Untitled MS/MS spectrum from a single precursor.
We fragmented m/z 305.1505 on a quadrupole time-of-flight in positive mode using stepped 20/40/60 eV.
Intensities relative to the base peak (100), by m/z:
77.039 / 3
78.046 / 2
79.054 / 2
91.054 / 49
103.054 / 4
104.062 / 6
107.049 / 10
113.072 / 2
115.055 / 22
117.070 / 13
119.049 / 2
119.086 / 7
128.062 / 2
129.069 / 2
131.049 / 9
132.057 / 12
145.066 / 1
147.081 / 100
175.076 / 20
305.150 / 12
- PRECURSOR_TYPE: [M+H]+
- What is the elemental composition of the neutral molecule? C16H20N2O4
- Structural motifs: amide; alcohol; methoxy; benzene ring; pyrrolidine
- Annotated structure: OC1(C(N)=O)CCN(C(=O)C2(c3cccc(OC)c3)CC2)C1
